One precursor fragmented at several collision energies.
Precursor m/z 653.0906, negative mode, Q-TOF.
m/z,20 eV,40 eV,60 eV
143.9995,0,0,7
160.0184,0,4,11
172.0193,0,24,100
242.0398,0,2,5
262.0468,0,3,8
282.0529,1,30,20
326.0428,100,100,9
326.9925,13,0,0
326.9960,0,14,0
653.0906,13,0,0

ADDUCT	[2M-H]-
FORMULA	C10H12F3N3O4S
SMILES	O=S(=O)(c1cn[nH]c1C)N1CC(C(=O)O)C(C(F)(F)F)C1
